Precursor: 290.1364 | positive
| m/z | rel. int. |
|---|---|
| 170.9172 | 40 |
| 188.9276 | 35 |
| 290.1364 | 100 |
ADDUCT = [M+Na]+
FORMULA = C14H21NO4
INSTRUMENT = Orbitrap ID-X
COLLISION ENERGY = NCE 30%
